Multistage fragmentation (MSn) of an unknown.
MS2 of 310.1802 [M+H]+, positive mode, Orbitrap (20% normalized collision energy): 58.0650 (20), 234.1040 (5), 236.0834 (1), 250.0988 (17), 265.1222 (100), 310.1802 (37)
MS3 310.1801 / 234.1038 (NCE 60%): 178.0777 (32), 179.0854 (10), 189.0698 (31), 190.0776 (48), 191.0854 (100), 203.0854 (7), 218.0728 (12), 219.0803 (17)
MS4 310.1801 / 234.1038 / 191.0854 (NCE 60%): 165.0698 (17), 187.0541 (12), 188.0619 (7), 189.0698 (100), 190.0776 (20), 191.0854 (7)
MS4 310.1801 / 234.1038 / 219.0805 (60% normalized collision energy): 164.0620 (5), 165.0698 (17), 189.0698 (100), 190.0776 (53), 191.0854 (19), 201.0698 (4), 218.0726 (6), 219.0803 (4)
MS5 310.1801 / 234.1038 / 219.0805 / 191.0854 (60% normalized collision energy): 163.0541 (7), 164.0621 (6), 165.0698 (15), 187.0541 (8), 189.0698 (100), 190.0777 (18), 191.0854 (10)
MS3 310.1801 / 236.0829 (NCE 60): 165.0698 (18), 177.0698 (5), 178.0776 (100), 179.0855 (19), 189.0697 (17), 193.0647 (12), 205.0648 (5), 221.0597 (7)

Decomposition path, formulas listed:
C20H24NO2+, minus C3H10NO gives C17H14O+, minus C2H3O gives C15H11+
C20H24NO2+, minus C3H10NO gives C17H14O+, minus CH3 gives C16H11O+, minus CO gives C15H11+
C20H24NO2+, minus C4H12N gives C16H12O2+
1. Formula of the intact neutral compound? C20H23NO2
2. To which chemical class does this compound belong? 6,6a-secoaporphines
3. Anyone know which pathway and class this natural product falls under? Alkaloids / Tyrosine alkaloids / Aporphine alkaloids
4. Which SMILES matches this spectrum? COc1cc(CCN(C)C)c2ccc3ccccc3c2c1OC
5. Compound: Atherosperminine
6. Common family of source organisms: Annonaceae
